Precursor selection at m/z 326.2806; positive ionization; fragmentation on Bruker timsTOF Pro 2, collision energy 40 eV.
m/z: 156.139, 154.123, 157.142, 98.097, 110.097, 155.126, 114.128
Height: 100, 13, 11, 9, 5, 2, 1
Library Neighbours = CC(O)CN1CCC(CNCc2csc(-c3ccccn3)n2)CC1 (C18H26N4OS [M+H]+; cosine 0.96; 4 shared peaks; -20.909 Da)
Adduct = [M+H]+
Candidate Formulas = C18H35N3O2 (+1.2 ppm), C11H32FN9O (+6.0 ppm), C13H33F2N7 (-9.9 ppm); 5 CHNOPSFCl formulas within 10 ppm
Formula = C18H35N3O2
Fragments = 156.139 C9H18NO+, 154.123 C9H16NO+, 110.097 C7H12N+, 98.097 C6H12N+
Smiles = CCC1CCCCN1C(=O)CNCC1CCN(CC(C)O)CC1
Name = 1-(2-ethylpiperidin-1-yl)-2-({[1-(2-hydroxypropyl)piperidin-4-yl]methyl}amino)ethan-1-one
